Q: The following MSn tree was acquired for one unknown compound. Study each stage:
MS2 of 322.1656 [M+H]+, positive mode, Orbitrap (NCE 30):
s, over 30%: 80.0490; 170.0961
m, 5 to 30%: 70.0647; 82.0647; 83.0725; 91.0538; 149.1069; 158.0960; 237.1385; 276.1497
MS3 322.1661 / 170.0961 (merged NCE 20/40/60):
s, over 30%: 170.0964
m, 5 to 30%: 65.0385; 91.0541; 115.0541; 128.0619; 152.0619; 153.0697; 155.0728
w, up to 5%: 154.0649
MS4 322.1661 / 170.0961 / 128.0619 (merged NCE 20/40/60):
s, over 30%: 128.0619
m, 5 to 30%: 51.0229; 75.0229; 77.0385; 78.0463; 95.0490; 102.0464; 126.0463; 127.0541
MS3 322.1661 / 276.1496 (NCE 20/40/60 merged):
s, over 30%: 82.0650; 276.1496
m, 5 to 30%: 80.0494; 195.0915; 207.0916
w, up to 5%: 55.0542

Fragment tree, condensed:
C18H20N5O+, minus H2N2O gives C18H18N3+
Formula: C18H19N5O
Smiles: c1ccccc1-c1cn(C2CCN(C(=O)Cn3cccc3)C2)nn1
